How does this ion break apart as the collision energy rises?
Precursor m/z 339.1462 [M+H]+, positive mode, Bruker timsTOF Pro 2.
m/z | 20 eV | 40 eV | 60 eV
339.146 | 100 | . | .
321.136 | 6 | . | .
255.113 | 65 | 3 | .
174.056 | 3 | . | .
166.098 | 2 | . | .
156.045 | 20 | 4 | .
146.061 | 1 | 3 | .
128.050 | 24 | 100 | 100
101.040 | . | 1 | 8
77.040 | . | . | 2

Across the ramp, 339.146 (C18H19N4O3+) is the base peak at the low end and 128.050 (C9H6N+) at the high end.
Major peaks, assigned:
255.113 C15H15N2O2+, 156.045 C10H6NO+, 128.050 C9H6N+
Which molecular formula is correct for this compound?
C18H18N4O3
Proposed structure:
c1cccc2ccc(C(=O)N3CCOC(C)C3c3nc(C)no3)nc12
